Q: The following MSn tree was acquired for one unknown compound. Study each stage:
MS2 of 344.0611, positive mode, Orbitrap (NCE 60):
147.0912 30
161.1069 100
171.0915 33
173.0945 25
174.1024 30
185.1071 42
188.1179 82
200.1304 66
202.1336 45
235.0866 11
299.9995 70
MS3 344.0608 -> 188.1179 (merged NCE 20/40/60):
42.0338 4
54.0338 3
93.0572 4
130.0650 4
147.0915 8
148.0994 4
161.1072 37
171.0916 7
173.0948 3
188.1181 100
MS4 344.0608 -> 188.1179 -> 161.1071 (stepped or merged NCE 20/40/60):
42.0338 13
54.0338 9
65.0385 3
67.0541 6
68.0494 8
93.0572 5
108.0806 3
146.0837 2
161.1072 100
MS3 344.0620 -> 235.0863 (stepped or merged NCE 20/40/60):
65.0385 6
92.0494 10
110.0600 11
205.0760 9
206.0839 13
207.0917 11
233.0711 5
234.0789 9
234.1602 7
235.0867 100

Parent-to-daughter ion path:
C13H19IN3+ -(C2H5I)-> C11H14N3+ -(CHN)-> C10H13N2+
Adduct	[M+H]+
Formula	C13H18IN3
Smiles	CCC(CC)c1cc(C)nc2c(I)c(C)nn12
